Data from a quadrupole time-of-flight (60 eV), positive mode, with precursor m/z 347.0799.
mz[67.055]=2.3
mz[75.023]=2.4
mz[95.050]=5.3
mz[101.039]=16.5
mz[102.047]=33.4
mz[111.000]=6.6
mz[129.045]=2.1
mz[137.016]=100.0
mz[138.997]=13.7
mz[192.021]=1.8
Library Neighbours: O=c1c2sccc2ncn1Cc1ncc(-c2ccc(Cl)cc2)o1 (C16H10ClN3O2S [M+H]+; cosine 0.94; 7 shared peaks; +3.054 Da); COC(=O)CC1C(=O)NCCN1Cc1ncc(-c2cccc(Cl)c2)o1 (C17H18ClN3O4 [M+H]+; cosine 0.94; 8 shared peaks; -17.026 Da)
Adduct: [M+H]+
Candidate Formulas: C17H15ClN2O4 (+1.7 ppm), C23H10N2O2 (-4.6 ppm), C10H12ClFN8O3 (+6.2 ppm), C9H16F2N4O6S (-9.4 ppm), C11H14N4O9 (-10.0 ppm); 113 CHNOPSFCl formulas within 10 ppm
Formula: C17H15ClN2O4
Smiles: C1CCCC12OC(=O)N(Cc1ncc(-c3cccc(Cl)c3)o1)C2=O
Name: 3-{[5-(3-chlorophenyl)-1,3-oxazol-2-yl]methyl}-1-oxa-3-azaspiro[4.4]nonane-2,4-dione
